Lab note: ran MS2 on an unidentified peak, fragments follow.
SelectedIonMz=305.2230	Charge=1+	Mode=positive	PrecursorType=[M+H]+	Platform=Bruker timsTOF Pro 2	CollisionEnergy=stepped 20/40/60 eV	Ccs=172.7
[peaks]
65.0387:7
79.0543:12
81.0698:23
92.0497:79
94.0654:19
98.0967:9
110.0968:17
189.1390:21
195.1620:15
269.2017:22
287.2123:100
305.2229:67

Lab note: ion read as [M+H]+, so M = 305.2230 - 1.0073 = 304.2157 Da.
Against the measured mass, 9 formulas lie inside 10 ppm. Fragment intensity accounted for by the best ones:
C18H28N2O2 +2.1 ppm, 93%
C11H25FN8O +7.2 ppm, 38%
C13H26F2N6 -9.8 ppm, 34%
Fragment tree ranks C18H28N2O2 first (+2.1 ppm, RDBE 6).
MS2 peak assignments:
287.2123 C18H27N2O+, loss of water (H2O)
269.2017 C18H25N2+, loss of two waters (H4O2)
189.1390 C12H17N2+, loss of C6H12O2
92.0497 C6H6N+, loss of C12H23NO2
81.0698 C6H9+, loss of C12H20N2O2
Product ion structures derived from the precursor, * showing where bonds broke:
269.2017 *C1(CN(Cc2cccnc2)CC2(*)CCCC2)CCCC1
92.0497 *Cc1cccnc1
The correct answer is 1-({[(1-hydroxycyclopentyl)methyl][(pyridin-3-yl)methyl]amino}methyl)cyclopentan-1-ol, C18H28N2O2, SMILES OC1(CN(Cc2cccnc2)CC2(O)CCCC2)CCCC1.
Other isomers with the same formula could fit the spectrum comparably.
